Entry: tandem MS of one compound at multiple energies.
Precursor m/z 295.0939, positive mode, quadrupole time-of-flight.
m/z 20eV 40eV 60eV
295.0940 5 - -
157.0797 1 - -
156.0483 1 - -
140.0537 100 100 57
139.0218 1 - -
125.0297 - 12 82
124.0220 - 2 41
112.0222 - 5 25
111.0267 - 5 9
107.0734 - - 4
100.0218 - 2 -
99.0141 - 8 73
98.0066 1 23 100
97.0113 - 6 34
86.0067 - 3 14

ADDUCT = [M+H]+
FRAGMENTS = 140.0537 C7H10NS+; 125.0297 C6H7NS+; 124.0220 C6H6NS+; 112.0222 C5H6NS+; 97.0113 C5H5S+; 86.0067 C3H4NS+
FORMULA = C14H18N2OS2
SMILES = CCC(C)(NC(=O)CCc1ccsc1)c1nccs1
